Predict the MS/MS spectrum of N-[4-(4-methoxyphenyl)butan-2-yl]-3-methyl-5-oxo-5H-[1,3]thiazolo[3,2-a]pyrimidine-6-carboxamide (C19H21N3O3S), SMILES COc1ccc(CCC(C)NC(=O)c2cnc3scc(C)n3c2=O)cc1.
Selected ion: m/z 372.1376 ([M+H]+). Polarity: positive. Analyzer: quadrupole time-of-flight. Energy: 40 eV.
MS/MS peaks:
       M/Z  rel. int.        ion
--------------------------------
   121.065         11     C8H9O+
   125.017         38   C5H5N2S+
   193.007        100 C8H5N2O2S+
